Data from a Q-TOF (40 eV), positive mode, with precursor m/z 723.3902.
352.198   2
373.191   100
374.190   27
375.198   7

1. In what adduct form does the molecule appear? [2M+Na]+
2. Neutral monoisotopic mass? 350.1994
3. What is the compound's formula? C22H26N2O2
